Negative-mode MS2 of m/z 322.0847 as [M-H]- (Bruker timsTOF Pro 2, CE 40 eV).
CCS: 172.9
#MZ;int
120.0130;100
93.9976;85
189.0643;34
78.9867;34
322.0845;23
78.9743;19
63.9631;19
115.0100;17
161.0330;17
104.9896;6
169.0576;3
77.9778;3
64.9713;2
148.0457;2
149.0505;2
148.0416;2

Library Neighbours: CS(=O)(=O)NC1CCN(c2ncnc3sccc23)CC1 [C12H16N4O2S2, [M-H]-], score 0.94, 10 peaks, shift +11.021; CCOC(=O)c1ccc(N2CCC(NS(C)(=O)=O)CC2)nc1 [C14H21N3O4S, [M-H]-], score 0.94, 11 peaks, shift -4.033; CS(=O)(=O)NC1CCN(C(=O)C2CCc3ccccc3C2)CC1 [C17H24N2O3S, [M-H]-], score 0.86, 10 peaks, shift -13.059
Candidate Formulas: C15H18NO5P (-0.9 ppm), C11H19Cl2N5O2 (+1.2 ppm), C12H16F3N3O2S (+1.4 ppm), C8H20Cl2FN5O3 (-2.3 ppm), C11H15F2N3O6 (-2.8 ppm); 65 CHNOPSFCl formulas within 10 ppm
Formula: C12H16F3N3O2S
Fragments: 189.0643 C8H8F3N2-, 161.0330 C6H4F3N2-, 120.0130 C3H6NO2S-, 104.9896 C2H3NO2S-, 93.9976 CH4NO2S-, 78.9867 CH3O2S-, 78.9743 HNO2S-, 63.9631 O2S-
Smiles: CS(=O)(=O)NC1CCN(c2ccc(C(F)(F)F)cn2)CC1
